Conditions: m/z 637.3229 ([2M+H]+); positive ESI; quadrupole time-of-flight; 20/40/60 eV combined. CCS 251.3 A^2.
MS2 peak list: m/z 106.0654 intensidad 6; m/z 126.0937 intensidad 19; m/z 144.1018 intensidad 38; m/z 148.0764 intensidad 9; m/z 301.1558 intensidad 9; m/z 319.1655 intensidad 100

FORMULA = C17H22N2O4
SMILES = CC(=O)Nc1ccc(CC(=O)N2CC(C(=O)O)CCC2C)cc1
